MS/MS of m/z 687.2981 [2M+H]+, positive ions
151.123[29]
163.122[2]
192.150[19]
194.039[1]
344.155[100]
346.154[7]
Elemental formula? C17H21N5OS
PRECURSOR_FORMULA: C34H43N10O2S2+
Predicted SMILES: CC(C)c1nc2c(n1C)CCN(Cc1nc(-c3ccsc3)no1)C2
Instrument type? Bruker timsTOF Pro 2
Collision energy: stepped 20/40/60 eV
CCS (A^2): 245.9
